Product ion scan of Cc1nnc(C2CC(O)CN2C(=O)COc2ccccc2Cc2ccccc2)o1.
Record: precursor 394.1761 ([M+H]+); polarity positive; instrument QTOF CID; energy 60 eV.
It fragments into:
85.040 / 2 (C3H5N2O+); 86.061 / 7 (C4H8NO+); 91.055 / 100 (C7H7+); 141.070 / 3; 167.087 / 3 (C13H11+);
178.079 / 6 (C14H10+); 179.085 / 9 (C14H11+); 182.073 / 3
Ion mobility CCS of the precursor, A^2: 273.0
